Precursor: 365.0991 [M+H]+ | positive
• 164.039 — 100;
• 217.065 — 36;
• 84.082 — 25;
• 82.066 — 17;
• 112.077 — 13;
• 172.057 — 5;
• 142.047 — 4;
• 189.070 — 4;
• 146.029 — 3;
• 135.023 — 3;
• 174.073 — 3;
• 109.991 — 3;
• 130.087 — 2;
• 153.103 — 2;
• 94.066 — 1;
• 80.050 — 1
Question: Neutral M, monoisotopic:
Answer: 364.0904
Question: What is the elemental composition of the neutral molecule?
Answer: C14H18F2N2O5S
Question: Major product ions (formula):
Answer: 164.039 C5H10NO3S+; 84.082 C5H10N+; 82.066 C5H8N+
Question: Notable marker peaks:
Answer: 84.082 = tetrahydropyridinium (piperidine type)
Question: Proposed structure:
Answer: c1cc(OCCNS(=O)(=O)N2CCC(C(=O)O)CC2)c(F)cc1F
Question: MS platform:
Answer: Bruker timsTOF Pro 2
Question: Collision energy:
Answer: 40 eV
Question: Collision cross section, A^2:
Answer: 173.1
